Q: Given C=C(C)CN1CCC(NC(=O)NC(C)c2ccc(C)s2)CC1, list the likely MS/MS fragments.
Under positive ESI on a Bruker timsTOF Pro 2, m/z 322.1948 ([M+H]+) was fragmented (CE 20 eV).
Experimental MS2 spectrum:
**MAJOR [over 30%]** 322.1951, 181.1343, 125.0424
**MODERATE [5 to 30%]** 198.1610, 155.1551, 138.1283
CCS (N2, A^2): 177.7
